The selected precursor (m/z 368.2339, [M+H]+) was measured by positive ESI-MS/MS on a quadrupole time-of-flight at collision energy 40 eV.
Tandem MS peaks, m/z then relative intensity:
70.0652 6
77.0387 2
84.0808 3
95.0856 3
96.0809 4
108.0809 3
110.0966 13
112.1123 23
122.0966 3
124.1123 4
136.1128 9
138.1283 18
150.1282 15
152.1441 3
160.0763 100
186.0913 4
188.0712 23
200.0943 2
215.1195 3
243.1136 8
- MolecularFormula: C22H29N3O2
- Proposed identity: 1-cyclopropyl-6-{[3-(4-methoxyphenyl)-1,2-oxazol-5-yl]methyl}-decahydro-1,6-naphthyridine
- Structural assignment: COc1ccc(-c2cc(CN3CCC4C(CCCN4C4CC4)C3)on2)cc1
